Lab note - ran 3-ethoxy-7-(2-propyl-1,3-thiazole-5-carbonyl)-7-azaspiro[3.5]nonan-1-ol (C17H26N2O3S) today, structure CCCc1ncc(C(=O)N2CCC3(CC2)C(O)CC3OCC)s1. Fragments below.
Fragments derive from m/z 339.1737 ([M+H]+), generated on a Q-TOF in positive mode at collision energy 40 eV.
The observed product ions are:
112.0764; 0.04 (C6H10NO+) | 126.0379; 0.19 (C6H8NS+) | 128.0537; 0.05 (C6H10NS+) | 154.0330; 0.24 (C7H8NOS+) | 237.1065; 0.11 (C12H17N2OS+) | 267.1175; 1.00 (C13H19N2O2S+) | 295.1483; 0.23 (C15H23N2O2S+) | 339.1750; 0.40 (C17H27N2O3S+)
